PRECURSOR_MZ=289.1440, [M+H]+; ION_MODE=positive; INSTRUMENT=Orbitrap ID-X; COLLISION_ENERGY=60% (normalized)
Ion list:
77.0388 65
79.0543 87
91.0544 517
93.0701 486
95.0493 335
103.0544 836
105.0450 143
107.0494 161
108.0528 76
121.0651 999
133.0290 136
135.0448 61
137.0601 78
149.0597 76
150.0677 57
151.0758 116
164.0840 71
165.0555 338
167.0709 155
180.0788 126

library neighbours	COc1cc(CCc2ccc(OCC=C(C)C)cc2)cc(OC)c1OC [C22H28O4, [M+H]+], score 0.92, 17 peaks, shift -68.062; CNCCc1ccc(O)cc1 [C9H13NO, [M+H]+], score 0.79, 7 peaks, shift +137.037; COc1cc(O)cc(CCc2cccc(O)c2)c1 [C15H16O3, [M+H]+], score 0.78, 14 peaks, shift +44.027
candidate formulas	C10H20N6O2S (-0.4 ppm), C17H20O4 (+2.0 ppm), C14H21FO5 (-2.0 ppm), C10H17F5N4 (-2.1 ppm), C15H22F2OS (+2.7 ppm); 13 CHNOPSFCl formulas within 5 ppm
formula	C17H20O4
class	Phenylpropanoids and polyketides > Stilbenes
np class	Shikimates and Phenylpropanoids; Stilbenoids
smiles	COc1cc(CCc2ccccc2O)cc(OC)c1OC
name	Batatasin V
reported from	Empetrum nigrum, Dioscorea preussii, Dioscorea floribunda
